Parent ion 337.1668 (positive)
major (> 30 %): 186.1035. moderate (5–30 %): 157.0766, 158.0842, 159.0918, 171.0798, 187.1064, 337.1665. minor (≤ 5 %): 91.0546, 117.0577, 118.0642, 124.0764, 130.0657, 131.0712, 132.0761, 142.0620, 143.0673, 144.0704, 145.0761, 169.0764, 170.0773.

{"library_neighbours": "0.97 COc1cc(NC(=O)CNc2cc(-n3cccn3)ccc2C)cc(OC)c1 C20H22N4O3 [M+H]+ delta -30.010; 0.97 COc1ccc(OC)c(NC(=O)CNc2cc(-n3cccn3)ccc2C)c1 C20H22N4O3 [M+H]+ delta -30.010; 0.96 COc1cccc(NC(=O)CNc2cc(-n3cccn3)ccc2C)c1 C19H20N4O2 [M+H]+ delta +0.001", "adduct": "[M+H]+", "candidate_formulas": "C16H29FO2S2 (+0.7 ppm), C8H23ClF2N8O2 (-1.6 ppm), C19H20N4O2 (+2.7 ppm), C12H17FN10O (+7.3 ppm), C12H25FN6S2 (+8.7 ppm); 43 CHNOPSFCl formulas within 10 ppm", "formula": "C19H20N4O2", "precursor_ion": "C19H21N4O2+", "fragments": "186.1035 C11H12N3+; 159.0918 C10H11N2+; 158.0842 C10H10N2+; 157.0766 C10H9N2+; 130.0657 C9H8N+", "smiles": "COc1ccccc1NC(=O)CNc1cc(-n2cccn2)ccc1C", "instrument": "Bruker timsTOF Pro 2", "collision_energy": "20/40/60 eV combined", "ccs": "173.8"}
